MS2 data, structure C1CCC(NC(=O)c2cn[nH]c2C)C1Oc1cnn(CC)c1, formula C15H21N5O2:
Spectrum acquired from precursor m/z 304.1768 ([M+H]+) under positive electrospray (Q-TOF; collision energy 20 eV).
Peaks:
93.0539 4
177.1326 11
196.1466 100
208.1067 88 C10H14N3O2+
246.1251 87
246.1692 14 C13H20N5+
Ion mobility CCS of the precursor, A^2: 246.6
